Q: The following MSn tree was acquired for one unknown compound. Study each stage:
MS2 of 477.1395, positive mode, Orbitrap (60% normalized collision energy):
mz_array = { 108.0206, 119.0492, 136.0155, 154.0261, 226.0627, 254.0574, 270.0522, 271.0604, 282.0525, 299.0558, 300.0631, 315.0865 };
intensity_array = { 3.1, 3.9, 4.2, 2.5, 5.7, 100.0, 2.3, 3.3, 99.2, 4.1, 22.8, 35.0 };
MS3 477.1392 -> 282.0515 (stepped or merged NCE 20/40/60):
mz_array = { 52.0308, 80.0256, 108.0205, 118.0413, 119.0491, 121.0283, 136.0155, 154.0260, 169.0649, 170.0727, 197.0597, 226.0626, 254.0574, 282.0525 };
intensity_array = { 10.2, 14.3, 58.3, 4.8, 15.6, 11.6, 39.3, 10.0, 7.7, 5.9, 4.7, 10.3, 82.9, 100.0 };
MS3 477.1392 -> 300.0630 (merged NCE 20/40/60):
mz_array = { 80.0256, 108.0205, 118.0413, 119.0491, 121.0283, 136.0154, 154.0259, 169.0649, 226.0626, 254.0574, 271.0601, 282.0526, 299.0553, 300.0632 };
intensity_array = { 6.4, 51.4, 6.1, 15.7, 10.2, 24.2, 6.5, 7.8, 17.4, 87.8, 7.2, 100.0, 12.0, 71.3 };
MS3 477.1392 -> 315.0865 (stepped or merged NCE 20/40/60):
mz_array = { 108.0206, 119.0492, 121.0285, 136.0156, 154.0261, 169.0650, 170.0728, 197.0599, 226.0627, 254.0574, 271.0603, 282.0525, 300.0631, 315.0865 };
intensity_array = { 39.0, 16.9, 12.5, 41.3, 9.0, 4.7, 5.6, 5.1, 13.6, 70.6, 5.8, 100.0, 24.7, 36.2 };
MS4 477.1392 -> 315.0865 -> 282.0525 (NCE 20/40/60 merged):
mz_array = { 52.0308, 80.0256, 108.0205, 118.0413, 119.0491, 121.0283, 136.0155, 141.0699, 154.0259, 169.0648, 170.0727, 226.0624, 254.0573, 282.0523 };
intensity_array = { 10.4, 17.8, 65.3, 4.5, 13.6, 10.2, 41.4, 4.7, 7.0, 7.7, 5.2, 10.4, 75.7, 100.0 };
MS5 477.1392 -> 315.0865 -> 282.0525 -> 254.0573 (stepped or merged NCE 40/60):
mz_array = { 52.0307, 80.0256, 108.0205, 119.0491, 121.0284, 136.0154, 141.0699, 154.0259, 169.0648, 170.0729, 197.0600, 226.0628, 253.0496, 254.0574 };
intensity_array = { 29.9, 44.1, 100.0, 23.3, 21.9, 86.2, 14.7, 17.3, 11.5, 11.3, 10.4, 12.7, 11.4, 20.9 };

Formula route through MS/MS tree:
C23H25O11+ -(C7H15O6)-> C16H10O5+
C23H25O11+ -(C7H13O5)-> C16H12O6+
C23H25O11+ -(C6H10O5)-> C17H15O6+ -(CH5O)-> C16H10O5+ -(CO)-> C15H10O4+
Q: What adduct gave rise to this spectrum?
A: [M+H]+
Q: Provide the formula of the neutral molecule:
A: C23H24O11
Q: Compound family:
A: Flavonoids / Flavonoid glycosides
Q: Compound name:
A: Cirsimarin
Q: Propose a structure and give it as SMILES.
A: c1(=O)cc(-c2ccc(OC3OC(CO)C(O)C(O)C3O)cc2)oc2cc(OC)c(OC)c(O)c12
Q: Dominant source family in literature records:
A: Asteraceae
